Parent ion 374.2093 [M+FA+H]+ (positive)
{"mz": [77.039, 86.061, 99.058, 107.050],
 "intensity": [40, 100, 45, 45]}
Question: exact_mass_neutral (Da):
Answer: 327.1947
Question: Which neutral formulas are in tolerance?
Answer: C11H30ClN7S (-2.0 ppm), C19H25N3O2 (+5.7 ppm), C9H29N9S2 (-6.7 ppm); 26 CHNOPSFCl formulas within 10 ppm
Question: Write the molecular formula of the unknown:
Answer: C19H25N3O2
Question: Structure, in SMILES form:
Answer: CC(C)(C)n1nc(C)cc1NC(=O)C1CC1c1ccccc1OC
Question: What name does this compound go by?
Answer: N-(1-tert-butyl-3-methyl-1H-pyrazol-5-yl)-2-(2-methoxyphenyl)cyclopropane-1-carboxamide
Question: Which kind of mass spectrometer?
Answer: Bruker timsTOF Pro 2
Question: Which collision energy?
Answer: 60 eV
Question: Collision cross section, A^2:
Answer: 194.0
